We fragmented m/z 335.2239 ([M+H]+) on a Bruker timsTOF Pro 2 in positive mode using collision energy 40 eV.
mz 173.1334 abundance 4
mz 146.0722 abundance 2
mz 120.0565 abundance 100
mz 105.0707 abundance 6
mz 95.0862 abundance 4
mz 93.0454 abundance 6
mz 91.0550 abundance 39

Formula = C21H26N4
Diagnostic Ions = 91.0550 = benzyl/tropylium
Smiles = CC(NC(c1ccccc1)C1CCCCC1)c1nnc2ccccn12
Name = [cyclohexyl(phenyl)methyl](1-{[1,2,4]triazolo[4,3-a]pyridin-3-yl}ethyl)amine
